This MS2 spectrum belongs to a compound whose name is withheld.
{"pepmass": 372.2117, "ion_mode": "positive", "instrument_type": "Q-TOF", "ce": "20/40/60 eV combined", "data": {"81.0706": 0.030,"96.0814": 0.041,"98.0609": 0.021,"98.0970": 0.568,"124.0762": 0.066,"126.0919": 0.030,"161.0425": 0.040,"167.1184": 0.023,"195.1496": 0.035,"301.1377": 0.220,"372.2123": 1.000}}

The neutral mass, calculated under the [M+H]+ assumption, is 372.2117 - 1.0073 = 371.2044 Da.
My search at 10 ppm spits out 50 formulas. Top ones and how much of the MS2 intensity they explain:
C17H29N3O6 -3.3 ppm, 100%
C21H29N3OS +3.5 ppm, 100%
C13H25N9O4 +4.0 ppm, 100%
C18H27F2N3O3 +6.4 ppm, 100%
Fragment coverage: C21H29N3OS equals C17H29N3O6. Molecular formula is C21H29N3OS (+3.5 ppm, RDBE 9).
Which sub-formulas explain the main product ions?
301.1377 C17H21N2OS+, loss of pyrrolidine (C4H9N)
195.1496 C11H19N2O+, loss of C10H11NS
161.0425 C10H9S+, loss of C11H21N3O
124.0762 C7H10NO+, loss of C14H20N2S
98.0970 C6H12N+, loss of C15H18N2OS
96.0814 C6H10N+, loss of C15H20N2OS
81.0706 C6H9+, loss of C15H21N3OS
Conclusion: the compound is O=C(NCCc1csc2ccccc12)N1CCCC(N2CCCC2)CC1, formula C21H29N3OS.
